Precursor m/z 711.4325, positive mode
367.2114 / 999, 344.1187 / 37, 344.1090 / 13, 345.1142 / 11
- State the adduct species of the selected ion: [2M+Na]+
- Formula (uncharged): C19H28N4O2
- For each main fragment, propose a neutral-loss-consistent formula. 367.2114 C19H28N4NaO2+
- Instrument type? Bruker timsTOF Pro 2
- Collision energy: 20 eV
- CCS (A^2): 265.9
